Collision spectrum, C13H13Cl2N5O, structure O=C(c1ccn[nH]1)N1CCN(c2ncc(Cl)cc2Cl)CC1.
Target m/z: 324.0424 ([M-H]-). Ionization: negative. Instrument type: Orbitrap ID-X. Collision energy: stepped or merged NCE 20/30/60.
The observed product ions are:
mzs = [41.9981, 66.0344, 67.0296, 124.9906, 136.0511, 160.9674, 229.9892, 324.0426]
intensities = [433, 499, 334, 731, 746, 997, 581, 1000]
ann = ["CNO-", "C4H4N-", "C3H3N2-", "C5H2ClN2-", "C6H6N3O-", "C5H3Cl2N2-", "C8H6Cl2N3O-", "C13H12Cl2N5O-"]
